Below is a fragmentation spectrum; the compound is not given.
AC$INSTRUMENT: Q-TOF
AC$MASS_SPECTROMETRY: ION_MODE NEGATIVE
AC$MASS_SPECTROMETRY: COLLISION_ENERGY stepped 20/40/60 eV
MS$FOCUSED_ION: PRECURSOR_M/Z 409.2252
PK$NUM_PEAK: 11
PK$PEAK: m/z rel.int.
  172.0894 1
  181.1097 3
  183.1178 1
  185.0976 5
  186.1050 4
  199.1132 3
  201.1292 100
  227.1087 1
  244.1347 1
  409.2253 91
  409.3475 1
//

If [M-H]- is correct, the neutral compound is 409.2252 + 1.0073 = 410.2325 Da.
Q: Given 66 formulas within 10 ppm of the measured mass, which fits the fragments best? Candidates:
C16H30N10OS 0.0 ppm, 100%
C20H31FN4O4 -1.1 ppm, 100%
C23H30N4O3 +1.7 ppm, 100%
Candidate C23H30N4O3 preferred (+1.7 ppm, RDBE 11); candidates such as C16H30N10OS achieve the same coverage only with more heteroatom kinds.
Explained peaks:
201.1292 C14H17O-, loss of C9H12N4O2
199.1132 C14H15O-, loss of C9H14N4O2
185.0976 C13H13O-, loss of C10H16N4O2
181.1097 C8H13N4O-, loss of C15H16O2
It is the C23H30N4O3 compound drawn as COCc1nc2n(n1)CC(NC(=O)C1CC13CCOc1ccc(C(C)C)cc13)CC2.
